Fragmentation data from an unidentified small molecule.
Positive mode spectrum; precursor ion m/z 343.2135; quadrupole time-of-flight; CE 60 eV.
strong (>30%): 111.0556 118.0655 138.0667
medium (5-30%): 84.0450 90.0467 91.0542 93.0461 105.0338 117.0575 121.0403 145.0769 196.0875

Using [M+H]+, the arithmetic 343.2135 - 1.0073 gives 342.2062 Da for M.
Candidates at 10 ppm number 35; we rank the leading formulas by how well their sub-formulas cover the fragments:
C19H26N4O2 +1.9 ppm, 100%
C17H31N2O3P -2.9 ppm, 97%
C12H23FN10O +6.4 ppm, 97%
C16H27FN4O3 -1.4 ppm, 93%
With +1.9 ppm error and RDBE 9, C19H26N4O2 fits the fragments better than the alternatives.
Fragment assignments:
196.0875 C12H10N3+, loss of C7H17NO2
145.0769 C9H9N2+, loss of C10H18N2O2
138.0667 C6H8N3O+, loss of C13H19NO
121.0403 C6H5N2O+, loss of C13H22N2O
118.0655 C8H8N+, loss of C11H19N3O2
117.0575 C8H7N+, loss of C11H20N3O2
111.0556 C5H7N2O+, loss of C14H20N2O
105.0338 C7H5O+, loss of C12H22N4O; benzoyl
91.0542 C7H7+, loss of C12H20N4O2; benzyl/tropylium
Fragmentation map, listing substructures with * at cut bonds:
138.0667 *NCc1nc(C)cc(=O)[nH]1
121.0403 *Cc1nc(C)cc(=O)[nH]1
111.0556 *c1nc(C)cc(=O)[nH]1
105.0338 *C(=O)c1ccc(*)cc1
Candidate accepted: CCN(Cc1ccc(C(=O)NCc2nc(C)cc(=O)[nH]2)cc1)C(C)C, C19H26N4O2.
